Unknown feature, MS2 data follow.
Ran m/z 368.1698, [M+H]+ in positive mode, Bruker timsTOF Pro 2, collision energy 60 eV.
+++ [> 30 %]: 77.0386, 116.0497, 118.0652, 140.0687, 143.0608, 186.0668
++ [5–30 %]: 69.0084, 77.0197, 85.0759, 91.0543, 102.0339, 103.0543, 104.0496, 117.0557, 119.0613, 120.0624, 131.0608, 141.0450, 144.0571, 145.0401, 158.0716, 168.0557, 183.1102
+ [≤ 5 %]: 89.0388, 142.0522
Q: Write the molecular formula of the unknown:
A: C17H20F3N5O
Q: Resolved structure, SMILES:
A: CC(N1CCN(C(=O)Nc2ccn(-c3ccccc3)n2)CC1)C(F)(F)F
